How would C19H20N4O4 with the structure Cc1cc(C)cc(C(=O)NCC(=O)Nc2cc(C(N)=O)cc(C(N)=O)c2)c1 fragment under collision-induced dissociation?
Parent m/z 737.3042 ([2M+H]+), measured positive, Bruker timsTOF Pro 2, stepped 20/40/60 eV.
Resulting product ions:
369.1561 65; 190.0866 100; 180.0763 2; 162.0918 13; 133.0649 72
